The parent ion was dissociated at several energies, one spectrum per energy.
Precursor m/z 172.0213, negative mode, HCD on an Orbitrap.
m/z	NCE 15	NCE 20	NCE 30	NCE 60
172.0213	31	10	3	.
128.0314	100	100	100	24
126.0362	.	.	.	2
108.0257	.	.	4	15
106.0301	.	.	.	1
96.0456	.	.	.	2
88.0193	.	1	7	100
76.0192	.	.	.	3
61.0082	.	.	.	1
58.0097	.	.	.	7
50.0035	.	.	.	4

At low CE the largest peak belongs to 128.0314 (C6H4F2N-); by high CE, 88.0193 (C6H2N-) is largest.
1. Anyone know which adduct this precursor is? [M-H]-
2. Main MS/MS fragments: 128.0314 C6H4F2N-, 108.0257 C6H3FN-, 88.0193 C6H2N-
3. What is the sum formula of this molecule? C7H5F2NO2
4. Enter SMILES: O=C(O)c1ccc(C(F)F)nc1
5. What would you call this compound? 6-(DIFLUOROMETHYL)NICOTINIC ACID
